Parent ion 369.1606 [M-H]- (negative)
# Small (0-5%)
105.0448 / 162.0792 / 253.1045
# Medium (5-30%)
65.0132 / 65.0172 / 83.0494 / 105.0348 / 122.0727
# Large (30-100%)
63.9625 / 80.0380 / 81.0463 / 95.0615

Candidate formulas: C21H26ClF3 (+1.0 ppm), C16H26N4O4S (+1.1 ppm), C15H28ClFN2O5 (+2.2 ppm), C19H28FO4P (-8.2 ppm), C15H25F3N2O5 (-9.9 ppm); 72 CHNOPSFCl formulas within 10 ppm
Candidate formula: C16H26N4O4S
Contained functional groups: sulfone, urea, pyrazole
Propose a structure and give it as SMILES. Cn1cc(C2CS(=O)(=O)CCN2C(=O)NCCOC2CCCC2)cn1
Instrument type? Bruker timsTOF Pro 2
Collision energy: 60 eV
CCS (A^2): 186.9
